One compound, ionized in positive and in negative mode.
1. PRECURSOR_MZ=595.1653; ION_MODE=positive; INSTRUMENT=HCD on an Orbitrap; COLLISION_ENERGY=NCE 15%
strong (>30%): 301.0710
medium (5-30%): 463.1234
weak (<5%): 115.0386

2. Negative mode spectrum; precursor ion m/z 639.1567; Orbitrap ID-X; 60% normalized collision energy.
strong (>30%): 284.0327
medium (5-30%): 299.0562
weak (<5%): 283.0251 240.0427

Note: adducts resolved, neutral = 594.1580 from 595.1653 as [M+H]+, 594.1585 from 639.1567 as [M+HCOO]-.
{"formula": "C27H30O15", "fragments": "from the [M+H]+ precursor, 463.1234 C22H23O11+, 301.0710 C16H13O6+", "class": "Isoflavonoids", "name": "Tectorigenin 7-O-xylosylglucoside", "smiles": "COc1c(OC2OC(COC3OCC(O)C(O)C3O)C(O)C(O)C2O)cc2occ(-c3ccc(O)cc3)c(=O)c2c1O"}
